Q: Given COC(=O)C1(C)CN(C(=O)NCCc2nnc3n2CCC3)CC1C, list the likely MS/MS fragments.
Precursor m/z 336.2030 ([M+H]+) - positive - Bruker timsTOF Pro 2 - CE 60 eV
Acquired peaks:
>30% | 136.087, 179.093, 123.080
5-30% | 108.056, 98.097, 151.062
<5% | 83.061, 97.040
Ion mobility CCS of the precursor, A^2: 181.7
